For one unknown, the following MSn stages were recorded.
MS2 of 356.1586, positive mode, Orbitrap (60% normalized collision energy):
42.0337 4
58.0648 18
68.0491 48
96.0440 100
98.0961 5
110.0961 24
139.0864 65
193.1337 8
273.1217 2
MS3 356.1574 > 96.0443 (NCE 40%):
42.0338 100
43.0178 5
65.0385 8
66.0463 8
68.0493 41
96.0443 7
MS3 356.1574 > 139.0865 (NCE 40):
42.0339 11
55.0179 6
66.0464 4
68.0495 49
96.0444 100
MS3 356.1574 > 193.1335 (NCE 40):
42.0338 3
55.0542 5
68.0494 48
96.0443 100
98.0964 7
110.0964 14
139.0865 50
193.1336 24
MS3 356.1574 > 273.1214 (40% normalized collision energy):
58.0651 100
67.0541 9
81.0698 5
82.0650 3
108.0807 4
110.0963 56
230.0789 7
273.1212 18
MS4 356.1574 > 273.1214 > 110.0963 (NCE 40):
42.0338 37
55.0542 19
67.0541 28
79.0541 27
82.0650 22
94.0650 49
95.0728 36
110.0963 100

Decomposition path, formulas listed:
C17H21F3N3O2+ -(C12H15F3N2O)-> C5H6NO+
C17H21F3N3O2+ -(C10H10F3NO)-> C7H11N2O+
C17H21F3N3O2+ -(C6H4F3NO)-> C11H17N2O+
C17H21F3N3O2+ -(C4H5NO)-> C13H16F3N2O+ -(C6H4F3NO)-> C7H12N+
So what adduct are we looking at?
[M+H]+
Empirical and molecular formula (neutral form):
C17H20F3N3O2
Identify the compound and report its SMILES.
Cc1cc(CN2CCCC(COc3ncccc3C(F)(F)F)C2)on1
